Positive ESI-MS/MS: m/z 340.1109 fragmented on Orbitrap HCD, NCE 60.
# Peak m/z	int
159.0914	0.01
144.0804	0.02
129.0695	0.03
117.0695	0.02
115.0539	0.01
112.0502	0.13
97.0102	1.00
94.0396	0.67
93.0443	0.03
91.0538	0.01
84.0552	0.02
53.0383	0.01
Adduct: [M+H]+
Formula: C18H17N3O2S
Smiles: O=C(Cc1ccsc1)N1CC(c2ccccc2)C(c2ncon2)C1
